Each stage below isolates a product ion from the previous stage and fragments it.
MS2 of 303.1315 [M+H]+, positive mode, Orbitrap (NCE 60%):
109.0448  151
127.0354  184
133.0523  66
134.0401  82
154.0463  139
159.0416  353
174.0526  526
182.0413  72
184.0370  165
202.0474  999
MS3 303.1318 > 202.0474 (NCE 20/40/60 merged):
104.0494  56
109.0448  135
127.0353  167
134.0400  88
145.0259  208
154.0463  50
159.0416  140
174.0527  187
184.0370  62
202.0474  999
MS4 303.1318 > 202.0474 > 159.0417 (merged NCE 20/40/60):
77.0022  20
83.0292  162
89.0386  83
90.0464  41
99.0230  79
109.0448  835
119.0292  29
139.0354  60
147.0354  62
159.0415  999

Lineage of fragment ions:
C14H18F3N2O2+ -(C5H11NO)-> C9H7F3NO+ -(CHNO)-> C8H6F3+
{"formula": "C14H17F3N2O2", "smiles": "CNc1ccc(C(F)(F)F)cc1C(=O)NC1(C)CCOC1"}
